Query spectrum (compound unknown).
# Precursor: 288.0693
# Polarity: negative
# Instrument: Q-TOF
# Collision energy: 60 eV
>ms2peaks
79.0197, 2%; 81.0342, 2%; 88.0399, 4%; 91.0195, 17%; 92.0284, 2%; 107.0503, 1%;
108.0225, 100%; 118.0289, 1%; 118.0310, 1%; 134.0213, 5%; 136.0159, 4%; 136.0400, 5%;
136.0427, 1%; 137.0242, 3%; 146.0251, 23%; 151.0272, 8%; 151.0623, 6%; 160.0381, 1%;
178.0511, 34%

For [M-H]- the neutral molecule weighs 288.0693 + 1.0073 = 289.0766.
Of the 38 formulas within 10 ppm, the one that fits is C12H13F2NO5 (+1.4 ppm, RDBE 6).
Annotated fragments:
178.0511 C9H8NO3-, loss of C3H4F2O2
146.0251 C8H4NO2-, loss of C4H8F2O3
136.0400 C7H6NO2-, loss of C5H6F2O3
91.0195 C6H3O-, loss of C6H9F2NO4
88.0399 C3H6NO2-, loss of C9H6F2O3
Suggested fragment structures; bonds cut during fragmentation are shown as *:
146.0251 *NC(=O)c1cccc(OC)c1*
88.0399 *NC(C)C(=O)O
The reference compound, COc1cccc(C(=O)NC(C)C(=O)O)c1OC(F)F, has the formula C12H13F2NO5.
